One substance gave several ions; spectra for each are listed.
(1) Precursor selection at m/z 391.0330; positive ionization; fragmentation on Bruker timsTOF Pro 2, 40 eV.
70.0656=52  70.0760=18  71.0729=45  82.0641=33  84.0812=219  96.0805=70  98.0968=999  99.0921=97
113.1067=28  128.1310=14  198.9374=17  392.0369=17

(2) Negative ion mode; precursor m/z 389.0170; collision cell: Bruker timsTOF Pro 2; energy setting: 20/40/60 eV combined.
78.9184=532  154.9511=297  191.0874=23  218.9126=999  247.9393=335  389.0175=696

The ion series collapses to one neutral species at 390.0257 from 391.0330 as [M+H]+; 390.0243 from 389.0170 as [M-H]-.
Identify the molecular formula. C14H19BrN2O4S. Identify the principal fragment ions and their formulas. from the [M+H]+ precursor, 99.0921 C5H11N2+, 98.0968 C6H12N+, 96.0805 C6H10N+, 84.0812 C5H10N+, 70.0656 C4H8N+. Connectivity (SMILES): c1cc(S(=O)(=O)N(C)C2CCCN(C)C2)c(Br)cc1C(=O)O.
